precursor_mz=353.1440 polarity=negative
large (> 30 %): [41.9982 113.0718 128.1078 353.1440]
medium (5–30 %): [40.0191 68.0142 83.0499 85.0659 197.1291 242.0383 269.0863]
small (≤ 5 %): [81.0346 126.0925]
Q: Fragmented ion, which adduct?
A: [M-H]-
Q: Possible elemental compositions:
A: C18H24ClFN2O2 (+0.7 ppm), C11H24ClFN8S (-1.3 ppm), C8H22ClF3N8O2 (+1.8 ppm), C14H22F4N4S (+3.2 ppm), C10H22F4N4O5 (-3.8 ppm); 32 CHNOPSFCl formulas within 5 ppm
Q: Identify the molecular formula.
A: C18H24ClFN2O2
Q: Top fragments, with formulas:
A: 197.1291 C10H17N2O2-, 128.1078 C7H14NO-, 113.0718 C5H9N2O-, 41.9982 CNO-, 40.0191 C2H2N-
Q: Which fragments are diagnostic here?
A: 41.9982 = cyanate
Q: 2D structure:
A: CN(CC1(O)CCCC1)C(=O)NC1CC(c2ccc(F)c(Cl)c2)C1
Q: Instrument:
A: Orbitrap ID-X, MSn scans merged into one pseudo-MS2
Q: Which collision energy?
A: merged NCE 20/30/40/60
